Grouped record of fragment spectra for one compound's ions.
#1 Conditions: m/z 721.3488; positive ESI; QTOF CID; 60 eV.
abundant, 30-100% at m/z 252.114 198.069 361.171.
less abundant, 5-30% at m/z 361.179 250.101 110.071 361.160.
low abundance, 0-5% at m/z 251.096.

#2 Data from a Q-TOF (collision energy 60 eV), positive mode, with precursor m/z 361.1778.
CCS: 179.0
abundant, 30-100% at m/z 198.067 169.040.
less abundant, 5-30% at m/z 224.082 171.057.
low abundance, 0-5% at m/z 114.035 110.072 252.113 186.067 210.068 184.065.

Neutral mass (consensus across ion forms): 360.1708 from 721.3488 as [2M+H]+; 360.1705 from 361.1778 as [M+H]+
Neutral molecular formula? C20H20N6O. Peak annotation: from the [M+H]+ precursor, 224.082 C13H10N3O+; 198.067 C11H8N3O+; 171.057 C10H7N2O+; 169.040 C10H5N2O+; 110.072 C5H8N3+. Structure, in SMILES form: CN(c1cccnn1)C1CCN(c2ncnc3c2oc2ccccc23)CC1.
